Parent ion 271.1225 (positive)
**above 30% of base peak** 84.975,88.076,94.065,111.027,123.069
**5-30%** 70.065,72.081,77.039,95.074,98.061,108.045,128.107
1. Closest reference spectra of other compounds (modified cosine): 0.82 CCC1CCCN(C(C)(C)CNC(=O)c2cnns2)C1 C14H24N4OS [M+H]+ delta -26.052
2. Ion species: [M+H]+
3. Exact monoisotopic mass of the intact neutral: 270.1150
4. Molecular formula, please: C11H18N4O2S
5. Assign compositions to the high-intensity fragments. 108.045 C6H6NO+, 94.065 C6H8N+, 88.076 C4H10NO+
6. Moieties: amide; tertiary amine; morpholine
7. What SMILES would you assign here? c1nnsc1C(=O)NCC(C)(C)N1CCOCC1
8. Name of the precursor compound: N-[2-methyl-2-(morpholin-4-yl)propyl]-1,2,3-thiadiazole-5-carboxamide
9. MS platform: Bruker timsTOF Pro 2
10. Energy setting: 40 eV
11. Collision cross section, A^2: 160.7
